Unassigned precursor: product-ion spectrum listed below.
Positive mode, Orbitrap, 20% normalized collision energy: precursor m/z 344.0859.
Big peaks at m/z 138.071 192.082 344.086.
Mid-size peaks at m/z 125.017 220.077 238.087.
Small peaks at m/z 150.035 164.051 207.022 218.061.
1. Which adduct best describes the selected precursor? [M+H]+
2. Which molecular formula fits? C17H14FN3O2S
3. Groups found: lactam; benzene ring; thiophene; aryl fluoride
4. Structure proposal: Cc1ccc(N2CC(c3nc(-c4cccs4)no3)CC2=O)cc1F
